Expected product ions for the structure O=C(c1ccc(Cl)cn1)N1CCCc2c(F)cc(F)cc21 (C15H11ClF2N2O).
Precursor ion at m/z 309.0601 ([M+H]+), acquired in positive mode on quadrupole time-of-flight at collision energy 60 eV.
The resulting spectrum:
111.9954   100
76.0186   36
75.0108   5
84.9842   4
